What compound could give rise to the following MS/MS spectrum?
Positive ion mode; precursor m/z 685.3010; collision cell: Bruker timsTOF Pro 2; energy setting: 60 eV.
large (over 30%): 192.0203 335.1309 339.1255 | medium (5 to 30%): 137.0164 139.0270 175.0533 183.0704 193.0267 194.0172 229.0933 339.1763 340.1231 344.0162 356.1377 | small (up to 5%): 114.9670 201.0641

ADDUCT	[2M+Na]+
FORMULA	C15H18FN7O
RDBE	10
NAME	N-[(5-butyl-1,2,4-oxadiazol-3-yl)methyl]-4-fluoro-3-(5-methyl-1H-1,2,3,4-tetrazol-1-yl)aniline
SMILES	CCCCc1nc(CNc2ccc(F)c(-n3nnnc3C)c2)no1
